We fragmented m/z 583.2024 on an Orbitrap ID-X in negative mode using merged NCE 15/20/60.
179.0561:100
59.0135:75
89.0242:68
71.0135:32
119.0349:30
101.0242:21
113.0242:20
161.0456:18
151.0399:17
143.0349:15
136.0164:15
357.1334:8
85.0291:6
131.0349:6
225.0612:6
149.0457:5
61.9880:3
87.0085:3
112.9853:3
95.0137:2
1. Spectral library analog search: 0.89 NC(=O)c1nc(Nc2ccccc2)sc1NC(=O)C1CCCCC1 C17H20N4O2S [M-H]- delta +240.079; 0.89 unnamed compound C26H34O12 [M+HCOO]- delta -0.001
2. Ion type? [M+HCOO]-
3. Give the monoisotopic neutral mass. 538.2050
4. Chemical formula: C26H34O12
5. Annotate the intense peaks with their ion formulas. 179.0561 C6H11O6-, 89.0242 C3H5O3-, 59.0135 C2H3O2-
6. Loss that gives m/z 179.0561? C21H24O8
7. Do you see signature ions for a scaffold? 113.0242 = hexuronic-acid or hexose ring fragment, 59.0135 = acetate or sugar cross-ring ion
8. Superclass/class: Lignans, neolignans and related compounds > Lignan glycosides
9. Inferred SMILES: c1(C2OCC(C(OC3OC(CO)C(O)C(O)C3O)c3ccc(O)c(OC)c3)C2CO)ccc(O)c(OC)c1
10. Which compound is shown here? Tanegoside (Not validated)
